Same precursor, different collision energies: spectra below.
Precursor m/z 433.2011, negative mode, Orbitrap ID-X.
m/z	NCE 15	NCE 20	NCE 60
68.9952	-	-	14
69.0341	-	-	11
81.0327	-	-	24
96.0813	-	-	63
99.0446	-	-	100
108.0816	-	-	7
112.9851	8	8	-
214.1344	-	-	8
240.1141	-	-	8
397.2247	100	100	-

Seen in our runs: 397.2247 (C22H29N4O3-) tops the low-energy scan, 99.0446 (C5H7O2-) tops the high-energy scan.
1. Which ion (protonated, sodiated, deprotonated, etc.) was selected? [M+Cl]-
2. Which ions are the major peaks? 397.2247 C22H29N4O3-, 99.0446 C5H7O2-, 96.0813 C6H10N-, 81.0327 C3H3N3-, 69.0341 C4H5O-
3. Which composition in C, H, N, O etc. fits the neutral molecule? C22H30N4O3
4. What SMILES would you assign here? CC(C)c1ccc(Cn2nccc2NC(=O)N2CCOC3(CCCOC3)C2)cc1
